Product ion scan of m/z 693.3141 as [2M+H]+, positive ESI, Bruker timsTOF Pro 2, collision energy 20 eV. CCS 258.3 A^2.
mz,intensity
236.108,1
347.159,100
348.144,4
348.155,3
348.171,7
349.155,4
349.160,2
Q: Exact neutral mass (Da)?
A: 346.1529
Q: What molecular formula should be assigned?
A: C18H22N2O5
Q: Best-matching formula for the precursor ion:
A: C36H45N4O10+
Q: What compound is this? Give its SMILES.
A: COC(=O)c1ccc2c(c1)CCC(NC(=O)C1CCCCO1)C(=O)N2
